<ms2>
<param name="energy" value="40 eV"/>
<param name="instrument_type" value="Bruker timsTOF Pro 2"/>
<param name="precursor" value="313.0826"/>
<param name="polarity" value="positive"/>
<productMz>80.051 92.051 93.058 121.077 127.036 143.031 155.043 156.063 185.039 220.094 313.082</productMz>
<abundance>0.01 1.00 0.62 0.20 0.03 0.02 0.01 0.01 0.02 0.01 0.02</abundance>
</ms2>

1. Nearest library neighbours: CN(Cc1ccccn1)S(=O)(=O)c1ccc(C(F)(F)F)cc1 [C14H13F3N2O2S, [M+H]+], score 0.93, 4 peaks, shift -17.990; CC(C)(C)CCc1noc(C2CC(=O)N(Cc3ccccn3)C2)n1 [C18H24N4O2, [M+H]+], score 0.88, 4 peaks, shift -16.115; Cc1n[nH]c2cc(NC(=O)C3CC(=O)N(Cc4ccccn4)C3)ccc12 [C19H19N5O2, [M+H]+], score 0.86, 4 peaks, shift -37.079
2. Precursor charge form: [M+H]+
3. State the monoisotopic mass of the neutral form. 312.0744
4. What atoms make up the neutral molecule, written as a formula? C14H14F2N2O2S
5. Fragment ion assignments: 127.036 C7H5F2+
6. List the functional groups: sulfonamide, benzene ring, pyridine, aryl fluoride
7. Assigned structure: N(C)(Cc1ccccn1)S(=O)(=O)c1cc(F)c(C)cc1F
